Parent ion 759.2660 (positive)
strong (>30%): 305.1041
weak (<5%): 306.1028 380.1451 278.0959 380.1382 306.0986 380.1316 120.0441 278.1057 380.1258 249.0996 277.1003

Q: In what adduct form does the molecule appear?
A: [2M+H]+
Q: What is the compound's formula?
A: C19H17N5O4
Q: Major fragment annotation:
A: 305.1041 C17H13N4O2+
Q: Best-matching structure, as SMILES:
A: n1nn(Cc2ccccc2)cc1C(=O)Nc1ccc(C(=O)NCC(=O)O)cc1
Q: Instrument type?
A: Bruker timsTOF Pro 2
Q: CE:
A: 40 eV
Q: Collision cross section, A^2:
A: 291.1
